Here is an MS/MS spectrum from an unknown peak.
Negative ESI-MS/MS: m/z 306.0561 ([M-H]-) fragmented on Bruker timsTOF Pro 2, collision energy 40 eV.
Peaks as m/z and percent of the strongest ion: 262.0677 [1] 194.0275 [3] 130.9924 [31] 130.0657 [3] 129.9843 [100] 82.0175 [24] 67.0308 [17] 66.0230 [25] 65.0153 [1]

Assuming [M-H]-, subtracting the adduct gives 306.0561 + 1.0073 = 307.0634 Da for the neutral.
Formula: C13H13N3O4S, +2.3 ppm, RDBE 9 (one of 61 candidates at 10 ppm).
Top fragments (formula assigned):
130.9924 C3H3N2O2S-, loss of C10H9NO2
130.0657 C9H8N-, loss of C4H4N2O4S
129.9843 C3H2N2O2S-, loss of C10H10NO2
67.0308 C3H3N2-, loss of C10H9NO4S
66.0230 C3H2N2-, loss of C10H10NO4S
Putative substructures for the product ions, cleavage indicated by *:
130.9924 *S(=O)(=O)c1cn[nH]c1
130.0657 *CC1CN(*)c2ccccc21
129.9843 *S(=O)(=O)c1cn[nH]c1
67.0308 *c1cn[nH]c1
Output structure O=C(O)CC1CN(S(=O)(=O)c2cn[nH]c2)c2ccccc21, formula C13H13N3O4S.
